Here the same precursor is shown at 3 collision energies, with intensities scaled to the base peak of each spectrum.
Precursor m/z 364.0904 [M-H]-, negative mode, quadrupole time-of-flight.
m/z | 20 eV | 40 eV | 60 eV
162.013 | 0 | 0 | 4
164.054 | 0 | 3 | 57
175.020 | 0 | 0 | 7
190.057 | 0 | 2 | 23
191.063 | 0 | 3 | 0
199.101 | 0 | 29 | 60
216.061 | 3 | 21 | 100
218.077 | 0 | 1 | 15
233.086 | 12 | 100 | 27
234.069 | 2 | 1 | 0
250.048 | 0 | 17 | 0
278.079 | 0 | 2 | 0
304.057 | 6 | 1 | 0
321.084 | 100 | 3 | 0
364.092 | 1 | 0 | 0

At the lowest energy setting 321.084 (C14H17N4OS2-) is the base peak; at the highest, 216.061 (C11H10N3S-) is.
From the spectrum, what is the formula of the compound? C15H19N5O2S2. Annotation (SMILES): CC(Sc1nc(N)c2c3c(sc2n1)CCCCC3)C(=O)NC(N)=O.
